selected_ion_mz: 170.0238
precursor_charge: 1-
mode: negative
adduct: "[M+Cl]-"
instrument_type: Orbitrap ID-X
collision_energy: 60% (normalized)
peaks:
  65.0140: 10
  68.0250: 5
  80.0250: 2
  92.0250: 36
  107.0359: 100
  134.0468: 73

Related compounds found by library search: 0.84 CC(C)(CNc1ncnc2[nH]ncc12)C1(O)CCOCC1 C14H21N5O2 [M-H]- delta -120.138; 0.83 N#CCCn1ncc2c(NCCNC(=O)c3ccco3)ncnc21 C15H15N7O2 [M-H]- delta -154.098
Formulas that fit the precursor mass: C5H5N5 (-0.7 ppm)
Predicted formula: C5H5N5
What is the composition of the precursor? C5H5ClN5-
Top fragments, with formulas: 134.0468 C5H4N5-
State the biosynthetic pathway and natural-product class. Alkaloids > Pseudoalkaloids
Substructures: imidazole, pyrimidine
SMILES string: Nc1ncnc2nc[nH]c12
Which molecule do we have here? adenine
Has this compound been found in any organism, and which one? Homo sapiens, Escherichia coli, among others
